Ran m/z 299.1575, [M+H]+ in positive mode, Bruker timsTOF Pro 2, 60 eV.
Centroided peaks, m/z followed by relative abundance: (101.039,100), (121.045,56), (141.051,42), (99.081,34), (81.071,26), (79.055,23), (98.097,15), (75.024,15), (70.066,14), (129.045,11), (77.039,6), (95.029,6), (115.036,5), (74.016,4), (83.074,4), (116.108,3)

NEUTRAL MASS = 298.1493
PRECURSOR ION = C15H21F2N2O2+
FRAGMENTS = 141.051 C8H7F2+, 121.045 C8H6F+, 101.039 C8H5+, 99.081 C6H11O+, 98.097 C6H12N+, 95.029 C6H4F+, 81.071 C6H9+, 70.066 C4H8N+
FORMULA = C15H20F2N2O2
RDBE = 6
GROUPS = urea; benzene ring; aryl fluoride
SMILES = CC(NC(=O)NCCc1ccc(F)cc1F)C1CCCO1
